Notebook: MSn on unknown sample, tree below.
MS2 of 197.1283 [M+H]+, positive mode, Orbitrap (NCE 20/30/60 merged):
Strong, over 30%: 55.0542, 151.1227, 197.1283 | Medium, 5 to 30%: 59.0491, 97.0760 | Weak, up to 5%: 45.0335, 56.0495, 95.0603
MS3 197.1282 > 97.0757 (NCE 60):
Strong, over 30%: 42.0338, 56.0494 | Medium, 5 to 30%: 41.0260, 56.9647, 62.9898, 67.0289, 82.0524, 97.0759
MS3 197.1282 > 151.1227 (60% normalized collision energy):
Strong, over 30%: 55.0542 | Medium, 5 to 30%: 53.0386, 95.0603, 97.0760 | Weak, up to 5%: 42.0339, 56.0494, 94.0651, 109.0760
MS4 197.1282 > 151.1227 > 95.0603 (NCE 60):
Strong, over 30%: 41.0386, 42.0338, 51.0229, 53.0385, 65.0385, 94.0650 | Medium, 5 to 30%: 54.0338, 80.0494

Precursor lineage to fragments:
C10H17N2O2+ -(C5H8O2)-> C5H9N2+
C10H17N2O2+ -(CH2O2)-> C9H15N2+ -(C4H8)-> C5H7N2+
Formula	C10H16N2O2
Smiles	Cc1cc(C)n(C(C(=O)O)C(C)C)n1
